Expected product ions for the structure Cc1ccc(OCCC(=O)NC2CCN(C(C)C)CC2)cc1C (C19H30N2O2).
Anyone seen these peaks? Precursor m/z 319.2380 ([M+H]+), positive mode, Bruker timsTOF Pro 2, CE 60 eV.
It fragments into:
77.0399  14 C6H5+, 79.0555  19 C6H7+, 82.0663  11 C5H8N+, 84.0819  52 C5H10N+, 91.0555  15 C7H7+, 103.0552  16 C8H7+, 105.0709  100 C8H9+, 107.0504  2 C7H7O+, 107.0872  14 C8H11+, 110.0977  6 C7H12N+, 112.1124  3 C7H14N+, 123.0811  8 C8H11O+, 126.1286  29 C8H16N+, 135.0816  24 C9H11O+, 155.1187  8 C8H15N2O+, 177.0909  3 C11H13O2+
Ion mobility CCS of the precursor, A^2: 182.3
